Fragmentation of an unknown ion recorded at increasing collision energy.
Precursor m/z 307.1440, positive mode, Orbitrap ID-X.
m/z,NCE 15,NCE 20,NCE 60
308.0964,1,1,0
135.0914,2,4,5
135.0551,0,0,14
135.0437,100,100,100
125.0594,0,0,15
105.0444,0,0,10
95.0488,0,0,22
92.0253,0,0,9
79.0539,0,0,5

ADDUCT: [M+H-H2O]+
FORMULA: C19H20N2O3
SMILES: CCC1=NN(C(=O)c2ccc(OC)cc2)C(O)(c2ccccc2)C1
